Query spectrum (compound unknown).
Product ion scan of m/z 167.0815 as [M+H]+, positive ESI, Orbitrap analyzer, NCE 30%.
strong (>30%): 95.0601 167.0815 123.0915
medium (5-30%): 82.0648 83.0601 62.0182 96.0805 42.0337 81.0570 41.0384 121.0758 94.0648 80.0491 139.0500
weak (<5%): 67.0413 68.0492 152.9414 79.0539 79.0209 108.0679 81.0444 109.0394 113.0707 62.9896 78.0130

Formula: C8H10N2O2
Smiles: Cn1ncc(C2CC2)c1C(=O)O
